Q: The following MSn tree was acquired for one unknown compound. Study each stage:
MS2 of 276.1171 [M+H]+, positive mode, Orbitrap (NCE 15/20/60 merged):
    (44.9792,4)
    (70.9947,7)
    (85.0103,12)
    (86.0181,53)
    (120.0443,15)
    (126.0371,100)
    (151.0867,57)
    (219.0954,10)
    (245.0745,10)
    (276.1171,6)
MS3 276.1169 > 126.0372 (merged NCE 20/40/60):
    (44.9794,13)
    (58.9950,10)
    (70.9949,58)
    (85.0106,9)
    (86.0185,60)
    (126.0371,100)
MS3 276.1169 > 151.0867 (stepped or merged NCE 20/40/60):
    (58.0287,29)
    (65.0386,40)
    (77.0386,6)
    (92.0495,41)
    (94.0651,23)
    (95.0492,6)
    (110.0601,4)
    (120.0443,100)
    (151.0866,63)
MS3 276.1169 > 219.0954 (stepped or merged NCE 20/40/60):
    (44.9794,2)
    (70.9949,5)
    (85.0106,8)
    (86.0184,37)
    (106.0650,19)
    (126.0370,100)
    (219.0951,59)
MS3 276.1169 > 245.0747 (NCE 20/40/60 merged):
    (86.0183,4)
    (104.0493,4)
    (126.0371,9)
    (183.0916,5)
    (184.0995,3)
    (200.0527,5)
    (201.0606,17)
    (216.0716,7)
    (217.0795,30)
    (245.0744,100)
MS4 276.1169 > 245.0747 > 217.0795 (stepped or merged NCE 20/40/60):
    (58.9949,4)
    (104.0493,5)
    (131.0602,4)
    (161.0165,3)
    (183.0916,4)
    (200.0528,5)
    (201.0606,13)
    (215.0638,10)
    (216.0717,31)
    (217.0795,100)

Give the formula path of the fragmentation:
C14H18N3OS+ -(C8H10N2O)-> C6H8NS+
C14H18N3OS+ -(C6H7NS)-> C8H11N2O+
C14H18N3OS+ -(C2H3NO)-> C12H15N2S+
C14H18N3OS+ -(CH5N)-> C13H13N2OS+ -(CO)-> C12H13N2S+
Formula: C14H17N3OS
Smiles: CNC(=O)c1ccc(NCc2nc(C)c(C)s2)cc1
